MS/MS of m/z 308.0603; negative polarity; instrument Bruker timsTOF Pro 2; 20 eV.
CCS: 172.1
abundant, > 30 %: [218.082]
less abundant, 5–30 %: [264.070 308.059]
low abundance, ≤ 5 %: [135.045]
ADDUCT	[M-H]-
NEUTRAL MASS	309.0671
CANDIDATE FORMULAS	C11H17Cl2F4N (+0.5 ppm), C10H11F4N5S (+1.4 ppm), C14H15NO5S (+1.6 ppm), C15H11N5OS (-2.8 ppm); 59 CHNOPSFCl formulas within 10 ppm
FORMULA	C14H15NO5S
GROUPS	carboxylic acid, amide, thioether, benzene ring
SMILES	O=C(NC1(C(=O)O)CCSC1)c1cccc2c1OCCO2
